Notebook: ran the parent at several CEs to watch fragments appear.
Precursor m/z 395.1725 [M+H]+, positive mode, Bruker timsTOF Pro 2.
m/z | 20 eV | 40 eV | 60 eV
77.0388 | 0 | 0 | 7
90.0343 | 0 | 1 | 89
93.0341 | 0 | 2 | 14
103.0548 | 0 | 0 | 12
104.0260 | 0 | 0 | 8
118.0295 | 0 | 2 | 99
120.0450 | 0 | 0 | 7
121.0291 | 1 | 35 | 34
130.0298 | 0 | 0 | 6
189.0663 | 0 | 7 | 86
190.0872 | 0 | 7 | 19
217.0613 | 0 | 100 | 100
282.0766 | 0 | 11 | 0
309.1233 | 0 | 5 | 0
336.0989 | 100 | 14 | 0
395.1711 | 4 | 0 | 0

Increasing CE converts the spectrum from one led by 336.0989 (C18H14N3O4+) to one led by 217.0613 (C11H9N2O3+).
1. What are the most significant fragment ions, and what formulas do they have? 336.0989 C18H14N3O4+, 217.0613 C11H9N2O3+, 190.0872 C11H12NO2+, 189.0663 C10H9N2O2+, 118.0295 C7H4NO+, 90.0343 C6H4N+
2. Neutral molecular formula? C21H22N4O4
3. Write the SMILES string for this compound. CCCNC(=O)c1ccc(NC(=O)c2cccc(-c3nnc(COC)o3)c2)cc1
